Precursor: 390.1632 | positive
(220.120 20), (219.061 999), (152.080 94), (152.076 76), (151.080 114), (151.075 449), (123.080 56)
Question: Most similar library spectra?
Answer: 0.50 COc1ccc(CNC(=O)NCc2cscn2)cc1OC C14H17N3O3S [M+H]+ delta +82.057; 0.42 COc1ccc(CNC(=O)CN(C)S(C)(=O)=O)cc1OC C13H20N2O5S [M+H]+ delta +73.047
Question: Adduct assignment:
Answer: [M+H]+
Question: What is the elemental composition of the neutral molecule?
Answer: C20H21F2N3O3
Question: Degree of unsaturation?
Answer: 11
Question: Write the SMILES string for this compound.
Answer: CCN1CCN(C(=O)NCc2ccc(Oc3ccccc3F)c(F)c2)CC1=O
Question: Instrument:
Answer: Bruker timsTOF Pro 2
Question: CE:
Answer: 20 eV
Question: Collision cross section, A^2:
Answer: 247.3
